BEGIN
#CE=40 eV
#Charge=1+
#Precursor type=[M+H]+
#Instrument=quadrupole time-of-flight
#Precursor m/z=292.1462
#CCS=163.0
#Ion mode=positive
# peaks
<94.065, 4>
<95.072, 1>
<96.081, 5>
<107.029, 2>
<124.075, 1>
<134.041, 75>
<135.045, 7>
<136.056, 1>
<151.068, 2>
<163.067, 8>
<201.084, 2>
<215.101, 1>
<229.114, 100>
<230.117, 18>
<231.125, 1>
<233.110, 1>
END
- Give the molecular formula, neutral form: C15H18FN3O2
- Identity: 2-{1-[(2-cyano-5-fluorophenyl)methyl]-3-hydroxypiperidin-3-yl}acetamide
- Enter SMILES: c1c(F)ccc(C#N)c1CN1CCCC(O)(CC(N)=O)C1
